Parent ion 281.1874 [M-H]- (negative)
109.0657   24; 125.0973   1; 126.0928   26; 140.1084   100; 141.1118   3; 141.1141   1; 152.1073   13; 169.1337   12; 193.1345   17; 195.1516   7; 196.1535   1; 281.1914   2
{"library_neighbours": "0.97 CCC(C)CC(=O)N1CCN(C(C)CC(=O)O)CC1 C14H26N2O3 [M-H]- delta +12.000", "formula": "C15H26N2O3", "smiles": "CC(CC(=O)O)N1CCN(C(=O)CC2CCCC2)CC1", "instrument": "Bruker timsTOF Pro 2", "collision_energy": "40 eV", "ccs": "177.6"}
